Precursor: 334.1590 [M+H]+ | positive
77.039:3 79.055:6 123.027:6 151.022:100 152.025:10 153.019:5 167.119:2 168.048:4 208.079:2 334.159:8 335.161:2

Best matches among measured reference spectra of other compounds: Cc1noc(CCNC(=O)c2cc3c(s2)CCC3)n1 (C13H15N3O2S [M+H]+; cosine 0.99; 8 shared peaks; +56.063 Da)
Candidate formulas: C14H24FN3O3S (-1.6 ppm), C11H22F3N3O5 (+1.7 ppm), C17H23N3O2S (+1.9 ppm), C12H21F2N7S (-9.0 ppm), C14H24F5NS (-9.7 ppm); 47 CHNOPSFCl formulas within 10 ppm
Proposed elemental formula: C17H23N3O2S
Assigned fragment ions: 168.048 C8H10NOS+; 151.022 C8H7OS+; 123.027 C7H7S+
Substance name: N-[2-(5-tert-butyl-1,2,4-oxadiazol-3-yl)propan-2-yl]-4H,5H,6H-cyclopenta[b]thiophene-2-carboxamide
Identify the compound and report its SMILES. c1(C(=O)NC(C)(C)c2noc(C(C)(C)C)n2)cc2c(s1)CCC2
Instrument: Bruker timsTOF Pro 2
Collision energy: 20/40/60 eV combined
Collision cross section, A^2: 184.5
